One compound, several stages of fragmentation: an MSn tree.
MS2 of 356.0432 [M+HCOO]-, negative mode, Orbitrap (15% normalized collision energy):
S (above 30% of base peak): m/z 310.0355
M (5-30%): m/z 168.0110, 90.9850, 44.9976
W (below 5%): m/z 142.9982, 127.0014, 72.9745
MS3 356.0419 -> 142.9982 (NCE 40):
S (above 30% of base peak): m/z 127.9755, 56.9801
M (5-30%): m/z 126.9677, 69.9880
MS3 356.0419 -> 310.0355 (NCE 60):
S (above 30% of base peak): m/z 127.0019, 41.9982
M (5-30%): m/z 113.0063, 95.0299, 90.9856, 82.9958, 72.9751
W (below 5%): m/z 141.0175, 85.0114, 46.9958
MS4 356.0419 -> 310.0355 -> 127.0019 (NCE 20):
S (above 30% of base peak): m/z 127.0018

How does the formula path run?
C15H15FNO4S2- -(CH2O2)-> C14H13FNO2S2- -(C8H9NO2S)-> C6H4FS-
{"formula": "C14H14FNO2S2", "smiles": "s1ccc(C(O)CNC(=O)CSc2ccc(F)cc2)c1"}
